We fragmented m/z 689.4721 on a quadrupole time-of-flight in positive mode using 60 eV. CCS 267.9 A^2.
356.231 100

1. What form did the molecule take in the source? [2M+Na]+
2. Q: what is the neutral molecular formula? C19H31N3O2
3. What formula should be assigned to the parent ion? C38H62N6NaO4+
4. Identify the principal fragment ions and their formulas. 356.231 C19H31N3NaO2+
5. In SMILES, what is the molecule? CN1CCN(C(=O)C2(NC(=O)C3CC3C3CCC3)CCCC2)CC1
